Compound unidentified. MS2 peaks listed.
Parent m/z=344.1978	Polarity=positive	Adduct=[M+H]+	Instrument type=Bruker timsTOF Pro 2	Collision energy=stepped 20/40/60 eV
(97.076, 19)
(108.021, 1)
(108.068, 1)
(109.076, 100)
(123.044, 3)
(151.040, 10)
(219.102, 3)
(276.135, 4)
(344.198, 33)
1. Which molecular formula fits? C19H25N3O3
2. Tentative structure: COc1ccc(C(=O)NCc2cnn(C)c2C)cc1OC1CCCC1
